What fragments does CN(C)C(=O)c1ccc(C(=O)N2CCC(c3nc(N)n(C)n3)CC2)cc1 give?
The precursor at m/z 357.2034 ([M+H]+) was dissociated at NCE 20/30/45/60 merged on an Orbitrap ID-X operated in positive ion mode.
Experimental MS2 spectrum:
mz,intensity,formula
42.034,4,C2H4N+
79.054,4,C6H7+
91.054,10,C7H7+
103.018,4,C7H3O+
105.033,7,C7H5O+
120.081,27,C8H10N+
148.076,6,C9H10NO+
176.071,100,C10H10NO2+
180.124,3,C8H14N5+
357.203,37,C18H25N6O2+
